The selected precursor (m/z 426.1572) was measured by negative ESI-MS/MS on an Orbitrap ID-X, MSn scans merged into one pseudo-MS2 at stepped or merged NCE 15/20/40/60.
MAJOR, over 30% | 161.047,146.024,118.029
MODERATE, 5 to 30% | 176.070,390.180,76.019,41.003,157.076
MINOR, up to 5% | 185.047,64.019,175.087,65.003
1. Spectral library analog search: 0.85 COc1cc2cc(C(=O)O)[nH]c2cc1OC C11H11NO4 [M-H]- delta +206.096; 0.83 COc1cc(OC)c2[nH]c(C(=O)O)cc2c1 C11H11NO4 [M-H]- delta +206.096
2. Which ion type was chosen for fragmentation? [M+Cl]-
3. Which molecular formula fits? C23H25N3O3
4. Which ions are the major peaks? 390.180 C23H24N3O3-; 176.070 C10H10NO2-; 41.003 C2HO-
5. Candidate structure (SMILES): CCC1=Nc2ccccc2N=C(NC(=O)C2CC2)C1c1ccc(OC)c(OC)c1
